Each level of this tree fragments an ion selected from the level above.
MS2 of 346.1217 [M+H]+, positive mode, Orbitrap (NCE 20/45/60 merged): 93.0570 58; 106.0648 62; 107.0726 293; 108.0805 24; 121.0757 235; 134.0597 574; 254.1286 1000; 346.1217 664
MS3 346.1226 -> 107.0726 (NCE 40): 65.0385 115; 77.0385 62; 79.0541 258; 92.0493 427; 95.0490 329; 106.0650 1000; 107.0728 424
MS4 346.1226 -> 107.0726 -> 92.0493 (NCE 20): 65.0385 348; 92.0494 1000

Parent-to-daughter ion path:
C17H20N3O3S+ -(C10H11N2O3S)-> C7H9N+ -(CH3)-> C6H6N+
1. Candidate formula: C17H19N3O3S
2. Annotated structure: O=C(Cc1ccc(C)nc1)Nc1cccc(N2CCCS2(=O)=O)c1
